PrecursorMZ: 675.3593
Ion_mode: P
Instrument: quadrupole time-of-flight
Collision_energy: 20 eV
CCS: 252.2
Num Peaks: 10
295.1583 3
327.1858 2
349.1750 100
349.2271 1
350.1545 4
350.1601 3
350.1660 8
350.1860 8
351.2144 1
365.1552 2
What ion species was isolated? [2M+Na]+. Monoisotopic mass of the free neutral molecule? 326.1855. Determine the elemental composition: C17H22N6O. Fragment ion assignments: 349.1750 C17H22N6NaO+. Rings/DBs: 10.
